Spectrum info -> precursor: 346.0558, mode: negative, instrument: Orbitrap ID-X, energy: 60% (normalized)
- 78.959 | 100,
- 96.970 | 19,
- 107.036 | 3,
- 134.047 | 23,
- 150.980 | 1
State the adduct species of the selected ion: [M-H]-. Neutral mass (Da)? 347.0631. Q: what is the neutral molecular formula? C10H14N5O7P. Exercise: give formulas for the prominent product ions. 134.047 C5H4N5-, 96.970 H2O4P-, 78.959 O3P-. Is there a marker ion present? 134.047 = deprotonated adenine, 96.970 = dihydrogen phosphate, 78.959 = metaphosphate. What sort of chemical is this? Purine ribonucleotides. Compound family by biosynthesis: Carbohydrates > Nucleosides. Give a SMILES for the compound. n1(C2OC(COP(=O)(O)O)C(O)C2O)cnc2c(N)ncnc21. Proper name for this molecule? 5'-adenylic acid.
